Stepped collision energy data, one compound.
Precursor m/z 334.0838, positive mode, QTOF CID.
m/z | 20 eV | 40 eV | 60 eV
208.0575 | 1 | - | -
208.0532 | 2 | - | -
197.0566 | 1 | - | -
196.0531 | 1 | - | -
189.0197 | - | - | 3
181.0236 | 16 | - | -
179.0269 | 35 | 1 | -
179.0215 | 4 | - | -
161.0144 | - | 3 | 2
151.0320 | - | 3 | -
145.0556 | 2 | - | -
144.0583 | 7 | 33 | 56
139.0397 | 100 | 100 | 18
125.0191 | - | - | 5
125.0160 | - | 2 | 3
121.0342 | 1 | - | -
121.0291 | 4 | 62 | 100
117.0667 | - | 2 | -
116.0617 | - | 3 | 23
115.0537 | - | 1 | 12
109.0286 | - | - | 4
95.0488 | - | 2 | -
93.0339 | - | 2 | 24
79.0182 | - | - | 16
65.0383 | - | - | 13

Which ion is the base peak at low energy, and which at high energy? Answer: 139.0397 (C7H7O3+) and 121.0291 (C7H5O2+), respectively.
1. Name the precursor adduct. [M+H]+
2. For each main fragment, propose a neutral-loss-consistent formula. 179.0269 C10H8ClO+, 139.0397 C7H7O3+, 121.0291 C7H5O2+, 116.0617 C9H8+, 115.0537 C9H7+, 93.0339 C6H5O+, 79.0182 C5H3O+, 65.0383 C5H5+
3. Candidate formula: C17H16ClNO4
4. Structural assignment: Cc1oc(CNC(=O)C2CC2c2cccc(Cl)c2)cc1C(=O)O
